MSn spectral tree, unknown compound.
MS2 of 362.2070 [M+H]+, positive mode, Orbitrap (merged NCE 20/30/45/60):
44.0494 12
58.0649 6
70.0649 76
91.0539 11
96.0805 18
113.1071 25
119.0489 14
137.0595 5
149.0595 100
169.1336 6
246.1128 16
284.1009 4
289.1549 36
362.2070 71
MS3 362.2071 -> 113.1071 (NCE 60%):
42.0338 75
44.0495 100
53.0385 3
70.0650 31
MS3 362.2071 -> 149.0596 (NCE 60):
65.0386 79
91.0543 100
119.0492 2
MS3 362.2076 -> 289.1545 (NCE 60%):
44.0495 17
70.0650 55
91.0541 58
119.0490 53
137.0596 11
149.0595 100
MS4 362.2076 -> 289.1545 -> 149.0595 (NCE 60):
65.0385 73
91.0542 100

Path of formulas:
C19H28N3O4+ -(C13H15NO4)-> C6H13N2+
C19H28N3O4+ -(C10H19N3O2)-> C9H9O2+
C19H28N3O4+ -(C3H7NO)-> C16H21N2O3+ -(C7H12N2O)-> C9H9O2+
Question: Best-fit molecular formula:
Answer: C19H27N3O4
Question: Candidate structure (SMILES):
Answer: CC(C(=O)NC1CCN(CC(=O)N(C)C)CC1)c1ccc2c(c1)OCO2
